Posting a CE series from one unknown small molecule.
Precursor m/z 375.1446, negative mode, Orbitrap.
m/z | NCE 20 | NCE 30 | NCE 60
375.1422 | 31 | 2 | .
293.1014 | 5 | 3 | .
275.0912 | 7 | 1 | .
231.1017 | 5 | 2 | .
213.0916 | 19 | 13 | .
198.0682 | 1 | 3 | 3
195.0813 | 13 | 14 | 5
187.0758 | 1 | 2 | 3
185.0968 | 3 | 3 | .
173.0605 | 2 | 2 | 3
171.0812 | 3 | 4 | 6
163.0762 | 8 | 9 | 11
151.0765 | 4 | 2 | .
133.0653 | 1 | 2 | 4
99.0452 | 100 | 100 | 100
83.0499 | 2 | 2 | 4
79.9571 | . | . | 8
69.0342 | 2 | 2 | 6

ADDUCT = [M-H]-
FORMULA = C20H24O7
SMILES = C=C1C(=O)CC2OC2(C)CC2OC(=O)C(=C)C2C(O)C1OC(=O)C(C)=CC
